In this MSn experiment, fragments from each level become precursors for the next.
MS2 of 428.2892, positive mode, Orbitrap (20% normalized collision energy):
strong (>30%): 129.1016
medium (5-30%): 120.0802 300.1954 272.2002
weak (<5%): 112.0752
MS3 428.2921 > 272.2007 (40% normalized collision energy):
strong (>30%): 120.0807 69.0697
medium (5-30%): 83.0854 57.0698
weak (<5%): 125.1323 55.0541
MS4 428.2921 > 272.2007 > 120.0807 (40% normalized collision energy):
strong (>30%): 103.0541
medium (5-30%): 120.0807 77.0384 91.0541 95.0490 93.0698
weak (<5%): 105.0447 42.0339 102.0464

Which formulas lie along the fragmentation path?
C25H38N3O3+ -(C7H12N2O2)-> C18H26NO+ -(C10H16O)-> C8H10N+
Adduct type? [M+H]+
Molecular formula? C25H37N3O3
Structure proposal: C(C)(C)C1CCC(C(=O)NC(Cc2ccccc2)C(=O)N2CCC(C(N)=O)CC2)CC1
